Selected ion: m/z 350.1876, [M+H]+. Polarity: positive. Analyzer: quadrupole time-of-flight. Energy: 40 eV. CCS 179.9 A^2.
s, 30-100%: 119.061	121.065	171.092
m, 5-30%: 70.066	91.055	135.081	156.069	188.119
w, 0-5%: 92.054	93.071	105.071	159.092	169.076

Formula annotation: C21H23N3O2. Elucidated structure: COc1ccccc1CCC(=O)N1CCCC1c1nc2ccccc2[nH]1.
